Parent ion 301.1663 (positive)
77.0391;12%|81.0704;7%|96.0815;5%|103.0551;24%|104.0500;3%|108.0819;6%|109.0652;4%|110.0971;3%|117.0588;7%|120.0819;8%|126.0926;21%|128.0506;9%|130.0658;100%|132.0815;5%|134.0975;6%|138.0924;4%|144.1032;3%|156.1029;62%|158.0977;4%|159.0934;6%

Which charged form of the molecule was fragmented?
[M+H]+
Mass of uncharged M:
300.1586
What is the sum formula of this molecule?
C16H20N4O2
Can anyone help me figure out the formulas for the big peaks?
156.1029 C8H14NO2+; 126.0926 C7H12NO+; 77.0391 C6H5+
Output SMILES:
C(=O)(O)CCC1CCCN1Cc1cn(-c2ccccc2)nn1
Putative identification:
3-[(2R)-1-[(1-phenyl-1H-1,2,3-triazol-4-yl)methyl]pyrrolidin-2-yl]propanoic acid
Which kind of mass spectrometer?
Bruker timsTOF Pro 2
Which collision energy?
40 eV
Collision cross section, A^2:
171.8
